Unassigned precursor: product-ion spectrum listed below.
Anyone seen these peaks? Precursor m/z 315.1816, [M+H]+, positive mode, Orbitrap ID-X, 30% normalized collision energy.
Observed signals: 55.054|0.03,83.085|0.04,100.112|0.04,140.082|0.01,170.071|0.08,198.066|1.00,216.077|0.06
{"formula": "C17H22N4O2", "smiles": "CCC(C)C(CO)NC(=O)c1cccc(Nc2ncccn2)c1"}
